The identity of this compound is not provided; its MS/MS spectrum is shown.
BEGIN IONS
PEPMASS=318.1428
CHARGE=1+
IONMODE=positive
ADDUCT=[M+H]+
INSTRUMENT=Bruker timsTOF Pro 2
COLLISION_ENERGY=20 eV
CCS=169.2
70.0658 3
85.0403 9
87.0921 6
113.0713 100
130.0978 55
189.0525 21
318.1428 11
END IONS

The [M+H]+ assignment implies a neutral mass of 318.1428 - 1.0073 = 317.1355 Da.
Taking C14H18F3N3O2 from the 38 candidates at 10 ppm (+1.3 ppm error, RDBE 6).
Sub-formulas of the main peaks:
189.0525 C9H8F3O+, loss of C5H11N3O
130.0978 C5H12N3O+, loss of C9H7F3O
113.0713 C5H9N2O+, loss of C9H10F3NO
87.0921 C4H11N2+, loss of C10H8F3NO2
85.0403 C3H5N2O+, loss of C11H14F3NO
Structural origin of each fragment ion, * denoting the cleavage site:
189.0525 *C(C)c1cccc(OC(F)(F)F)c1
130.0978 *NC(=O)N1CCC(N)C1
113.0713 *C(=O)N1CCC(N)C1
87.0921 *N1CCC(N)C1
The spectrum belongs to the C14H18F3N3O2 compound CC(NC(=O)N1CCC(N)C1)c1cccc(OC(F)(F)F)c1.
